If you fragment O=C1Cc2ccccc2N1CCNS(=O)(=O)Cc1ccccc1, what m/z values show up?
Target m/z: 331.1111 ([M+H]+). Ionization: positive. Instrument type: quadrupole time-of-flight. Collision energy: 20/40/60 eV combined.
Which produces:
DOMINANT (> 30 %) at m/z 91.054 267.151.
INTERMEDIATE (5–30 %) at m/z 132.082 160.076.
MINOR (≤ 5 %) at m/z 105.073 117.057 175.088 191.116 191.120 245.002 250.122.
